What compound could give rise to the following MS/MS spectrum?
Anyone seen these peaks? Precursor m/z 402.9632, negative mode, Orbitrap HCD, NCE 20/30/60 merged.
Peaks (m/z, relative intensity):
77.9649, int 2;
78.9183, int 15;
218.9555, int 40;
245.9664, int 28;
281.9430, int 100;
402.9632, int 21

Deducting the [M-H]- adduct from the precursor gives 402.9632 + 1.0073 = 403.9705 Da.
The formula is C13H14BrClN4O2S (-1.1 ppm, RDBE 8).
The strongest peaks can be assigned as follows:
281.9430 C10H6BrClN3-, loss of C3H7NO2S
245.9664 C10H5BrN3-, loss of C3H8ClNO2S
78.9183 Br-, loss of C13H13ClN4O2S; bromide
Substructures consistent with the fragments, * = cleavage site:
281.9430 *Nc1ncnc(Cl)c1-c1ccc(Br)cc1
245.9664 *Nc1ncnc(*)c1-c1ccc(Br)cc1
ID: CCCNS(=O)(=O)Nc1ncnc(Cl)c1-c1ccc(Br)cc1  FORMULA: C13H14BrClN4O2S
